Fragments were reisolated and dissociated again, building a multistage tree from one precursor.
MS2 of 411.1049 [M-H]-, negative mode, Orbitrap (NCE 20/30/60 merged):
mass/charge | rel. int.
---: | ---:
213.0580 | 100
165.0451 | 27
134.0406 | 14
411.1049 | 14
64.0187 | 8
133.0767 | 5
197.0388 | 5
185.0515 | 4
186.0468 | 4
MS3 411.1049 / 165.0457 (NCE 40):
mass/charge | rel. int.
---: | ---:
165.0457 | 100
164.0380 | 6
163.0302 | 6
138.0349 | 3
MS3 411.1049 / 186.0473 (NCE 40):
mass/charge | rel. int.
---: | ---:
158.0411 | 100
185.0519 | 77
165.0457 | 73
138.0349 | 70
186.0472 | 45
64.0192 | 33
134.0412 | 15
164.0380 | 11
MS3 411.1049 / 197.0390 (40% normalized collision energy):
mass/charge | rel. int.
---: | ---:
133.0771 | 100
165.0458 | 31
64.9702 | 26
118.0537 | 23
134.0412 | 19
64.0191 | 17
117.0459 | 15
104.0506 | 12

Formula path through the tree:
C19H16FN6O2S-, minus C11H7FN4 gives C8H9N2O2S-
Assigned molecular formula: C19H17FN6O2S
Enter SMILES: n12nc(NCc3ccc(S(=O)(=O)NC)cc3)ccc1nnc2-c1ccccc1F
